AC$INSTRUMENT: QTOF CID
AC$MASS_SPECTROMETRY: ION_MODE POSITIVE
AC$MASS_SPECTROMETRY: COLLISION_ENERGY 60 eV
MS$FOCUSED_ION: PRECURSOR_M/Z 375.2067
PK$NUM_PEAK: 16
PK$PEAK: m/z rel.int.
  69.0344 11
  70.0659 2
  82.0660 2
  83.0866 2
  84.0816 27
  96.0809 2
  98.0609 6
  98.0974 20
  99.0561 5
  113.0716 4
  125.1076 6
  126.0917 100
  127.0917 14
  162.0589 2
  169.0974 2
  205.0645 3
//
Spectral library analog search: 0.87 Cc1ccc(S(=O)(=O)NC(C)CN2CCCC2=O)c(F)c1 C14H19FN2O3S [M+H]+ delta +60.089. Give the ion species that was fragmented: [M+H]+. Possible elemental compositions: C24H26N2O2 (0.0 ppm), C16H30N4O4S (+1.7 ppm), C10H31N8O3PS (+4.5 ppm), C19H24F2N6 (-9.7 ppm); 60 CHNOPSFCl formulas within 10 ppm. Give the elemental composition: C16H30N4O4S. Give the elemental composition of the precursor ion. C16H31N4O4S+. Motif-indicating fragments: 84.0816 = tetrahydropyridinium (piperidine type). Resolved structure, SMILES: C1CC(N(CC)S(C)(=O)=O)CCN1C(=O)NC(C)CN1CCCC1=O.
